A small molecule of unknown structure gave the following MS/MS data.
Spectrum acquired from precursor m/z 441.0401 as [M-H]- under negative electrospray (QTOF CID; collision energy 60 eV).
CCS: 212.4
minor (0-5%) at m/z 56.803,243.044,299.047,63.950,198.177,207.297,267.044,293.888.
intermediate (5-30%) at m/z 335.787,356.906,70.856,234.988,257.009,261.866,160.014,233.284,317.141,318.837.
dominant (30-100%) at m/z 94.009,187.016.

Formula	C18H14ClF3N4O2S
Groups	amide; lactam; benzene ring; thiophene; pyrazole; aryl fluoride; aryl chloride
Smiles	Cn1nc(C(F)F)c2cc(C(=O)NC3CCN(c4ccc(F)c(Cl)c4)C3=O)sc21
